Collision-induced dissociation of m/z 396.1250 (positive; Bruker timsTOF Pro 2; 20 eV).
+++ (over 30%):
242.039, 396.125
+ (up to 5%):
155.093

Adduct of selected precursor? [M+H]+. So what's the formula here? C18H17N7O2S. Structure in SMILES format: O=C(Nc1c(-c2cccs2)nc2ccccn12)NC1COCC1n1ccnn1.
